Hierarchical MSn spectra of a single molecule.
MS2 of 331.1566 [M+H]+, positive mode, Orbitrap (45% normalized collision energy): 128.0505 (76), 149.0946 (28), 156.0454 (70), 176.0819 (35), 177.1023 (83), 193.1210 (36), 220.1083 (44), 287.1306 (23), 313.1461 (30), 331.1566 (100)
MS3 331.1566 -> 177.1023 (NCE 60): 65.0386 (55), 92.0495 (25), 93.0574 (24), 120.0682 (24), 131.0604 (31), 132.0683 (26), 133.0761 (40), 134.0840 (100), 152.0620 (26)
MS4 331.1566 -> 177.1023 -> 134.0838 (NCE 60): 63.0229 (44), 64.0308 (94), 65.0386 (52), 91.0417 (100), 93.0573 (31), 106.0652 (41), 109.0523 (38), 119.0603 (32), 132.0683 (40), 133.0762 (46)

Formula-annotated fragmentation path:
C17H20FN4O2+ -(C7H7FN2O)-> C10H13N2O+ -(C2H3O)-> C8H10N2+
Identify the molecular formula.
C17H19FN4O2
What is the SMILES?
N(Cc1ccnc(N2CCOCC2)c1)C(=O)c1ncc(F)cc1C
